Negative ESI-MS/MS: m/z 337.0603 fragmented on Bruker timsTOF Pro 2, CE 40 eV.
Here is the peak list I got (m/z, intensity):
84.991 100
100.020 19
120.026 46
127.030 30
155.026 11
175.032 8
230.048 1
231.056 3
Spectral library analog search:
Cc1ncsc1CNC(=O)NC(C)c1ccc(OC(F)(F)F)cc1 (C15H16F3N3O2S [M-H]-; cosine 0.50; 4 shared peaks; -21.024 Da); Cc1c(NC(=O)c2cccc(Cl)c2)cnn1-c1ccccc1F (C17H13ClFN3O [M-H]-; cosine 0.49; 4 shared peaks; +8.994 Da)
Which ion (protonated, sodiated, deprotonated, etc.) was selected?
[M-H]-
Which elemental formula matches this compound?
C16H10F4N2O2
Which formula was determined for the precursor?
C16H9F4N2O2-
Enter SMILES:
N#Cc1ccc(CNC(=O)c2ccccc2OC(F)(F)F)c(F)c1
